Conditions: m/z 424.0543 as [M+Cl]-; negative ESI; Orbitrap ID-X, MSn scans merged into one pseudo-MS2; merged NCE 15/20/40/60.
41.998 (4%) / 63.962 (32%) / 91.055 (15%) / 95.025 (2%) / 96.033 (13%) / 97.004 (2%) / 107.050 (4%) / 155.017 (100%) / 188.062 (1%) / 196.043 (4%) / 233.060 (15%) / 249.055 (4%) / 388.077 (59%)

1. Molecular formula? C18H16FN3O4S
2. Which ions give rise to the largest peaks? 388.077 C18H15FN3O4S-, 155.017 C7H7O2S-, 91.055 C7H7-, 63.962 O2S-, 41.998 CNO-
3. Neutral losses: ClH (hydrogen chloride) to 388.077
4. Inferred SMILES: O=S(=O)(c1ccc(C)cc1)n1ccn(CC(=O)Nc2cccc(F)c2)c1=O
